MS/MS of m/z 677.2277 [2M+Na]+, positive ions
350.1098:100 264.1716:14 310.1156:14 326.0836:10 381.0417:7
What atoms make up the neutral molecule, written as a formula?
C18H15F2N3O
MS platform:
Bruker timsTOF Pro 2
Collision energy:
60 eV
CCS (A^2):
244.9
